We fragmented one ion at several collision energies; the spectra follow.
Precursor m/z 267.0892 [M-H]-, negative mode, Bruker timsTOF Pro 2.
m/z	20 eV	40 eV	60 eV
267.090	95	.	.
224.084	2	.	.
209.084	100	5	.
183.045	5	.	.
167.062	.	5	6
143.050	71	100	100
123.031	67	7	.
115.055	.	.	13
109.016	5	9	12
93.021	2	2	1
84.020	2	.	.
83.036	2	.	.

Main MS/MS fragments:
143.050 C10H7O-, 123.031 C4H3N4O-, 115.055 C9H7-, 109.016 C3HN4O-
Top-ranked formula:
C14H12N4O2
Q: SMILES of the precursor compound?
C(Oc1cccc2ccccc12)C(=O)Nc1nnc[nH]1
